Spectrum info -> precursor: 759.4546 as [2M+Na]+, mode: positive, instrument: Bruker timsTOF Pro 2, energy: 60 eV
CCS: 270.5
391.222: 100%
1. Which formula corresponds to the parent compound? C20H28N6O
2. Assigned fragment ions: 391.222 C20H28N6NaO+
